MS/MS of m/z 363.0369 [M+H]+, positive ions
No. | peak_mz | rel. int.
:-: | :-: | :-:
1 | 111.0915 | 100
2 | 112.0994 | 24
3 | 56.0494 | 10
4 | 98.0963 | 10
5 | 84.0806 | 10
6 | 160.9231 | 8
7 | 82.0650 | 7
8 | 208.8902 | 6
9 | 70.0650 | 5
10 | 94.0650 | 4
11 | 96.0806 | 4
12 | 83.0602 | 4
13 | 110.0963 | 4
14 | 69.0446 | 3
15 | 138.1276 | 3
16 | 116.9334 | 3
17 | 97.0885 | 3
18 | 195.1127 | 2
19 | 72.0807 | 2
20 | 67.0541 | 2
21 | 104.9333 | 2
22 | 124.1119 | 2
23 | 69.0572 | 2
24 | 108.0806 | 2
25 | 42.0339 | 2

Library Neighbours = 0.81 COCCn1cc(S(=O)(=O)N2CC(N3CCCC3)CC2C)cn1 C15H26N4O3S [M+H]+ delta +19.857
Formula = C13H19BrN2O3S
Precursor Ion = C13H20BrN2O3S+
Fragments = 208.8902 C4H2BrO3S+; 112.0994 C6H12N2+; 111.0915 C6H11N2+; 98.0963 C6H12N+; 84.0806 C5H10N+; 82.0650 C5H8N+; 70.0650 C4H8N+; 56.0494 C3H6N+
Rdbe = 5
Smiles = CC1CC(N2CCCC2)CN1S(=O)(=O)c1occc1Br
Instrument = Orbitrap ID-X
Collision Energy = 60% (normalized)
